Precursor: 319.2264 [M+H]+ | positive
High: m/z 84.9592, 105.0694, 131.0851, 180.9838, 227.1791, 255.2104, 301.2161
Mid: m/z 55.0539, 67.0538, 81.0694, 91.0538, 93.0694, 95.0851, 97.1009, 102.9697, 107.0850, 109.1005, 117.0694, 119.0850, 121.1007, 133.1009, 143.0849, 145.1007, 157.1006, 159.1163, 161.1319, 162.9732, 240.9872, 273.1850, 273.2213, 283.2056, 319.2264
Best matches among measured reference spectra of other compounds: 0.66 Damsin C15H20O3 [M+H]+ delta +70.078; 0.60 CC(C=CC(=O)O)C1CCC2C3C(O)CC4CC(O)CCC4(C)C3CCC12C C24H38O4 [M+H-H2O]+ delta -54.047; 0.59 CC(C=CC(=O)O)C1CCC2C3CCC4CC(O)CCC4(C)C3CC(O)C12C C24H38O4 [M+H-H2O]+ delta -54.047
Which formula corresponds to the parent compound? C20H30O3
Predicted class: Lipids and lipid-like molecules > Prenol lipids
Predicted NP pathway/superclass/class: Terpenoids > Diterpenoids > Norkaurane diterpenoids
Which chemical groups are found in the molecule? lactone, alcohol
Compound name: Tripterifordin
Write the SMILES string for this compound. CC1(O)CC23CCC4C5(C)CCCC4(COC5=O)C2CCC1C3
Taxonomic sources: Tripterygium wilfordii
MS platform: Orbitrap ID-X
Collision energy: stepped or merged NCE 20/30/60
